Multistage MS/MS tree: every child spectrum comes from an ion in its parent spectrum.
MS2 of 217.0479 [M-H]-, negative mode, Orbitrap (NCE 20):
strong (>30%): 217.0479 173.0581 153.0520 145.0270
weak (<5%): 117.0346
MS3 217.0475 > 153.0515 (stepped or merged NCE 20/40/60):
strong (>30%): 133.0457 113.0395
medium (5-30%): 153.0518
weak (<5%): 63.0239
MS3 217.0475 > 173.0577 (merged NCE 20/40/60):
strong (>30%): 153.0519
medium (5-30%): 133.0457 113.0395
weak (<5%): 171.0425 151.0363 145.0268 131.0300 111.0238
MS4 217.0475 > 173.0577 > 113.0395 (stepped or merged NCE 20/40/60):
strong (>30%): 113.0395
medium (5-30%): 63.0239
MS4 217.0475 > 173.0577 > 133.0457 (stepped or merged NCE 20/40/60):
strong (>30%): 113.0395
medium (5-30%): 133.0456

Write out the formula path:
C10H8F3O2- -(CHFO2)-> C9H7F2-
C10H8F3O2- -(CO2)-> C9H8F3- -(F3H3)-> C9H5-
C10H8F3O2- -(CO2)-> C9H8F3- -(F2H2)-> C9H6F-
Question: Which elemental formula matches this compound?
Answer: C10H9F3O2
Question: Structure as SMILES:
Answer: O=C(O)CCc1ccc(C(F)(F)F)cc1
